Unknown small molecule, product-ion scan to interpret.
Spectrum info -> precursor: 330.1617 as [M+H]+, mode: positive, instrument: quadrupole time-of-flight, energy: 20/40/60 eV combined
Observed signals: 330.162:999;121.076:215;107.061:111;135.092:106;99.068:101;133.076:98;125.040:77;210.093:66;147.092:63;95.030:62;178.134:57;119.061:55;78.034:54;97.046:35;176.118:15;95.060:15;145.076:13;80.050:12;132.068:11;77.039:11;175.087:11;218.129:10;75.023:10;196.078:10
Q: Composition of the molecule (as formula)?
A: C18H20FN3O2
Q: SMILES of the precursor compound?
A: O=C(COc1cccc(F)c1)N1CCCN(c2ccccn2)CC1
Q: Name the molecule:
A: 2-(3-fluorophenoxy)-1-[4-(pyridin-2-yl)-1,4-diazepan-1-yl]ethan-1-one
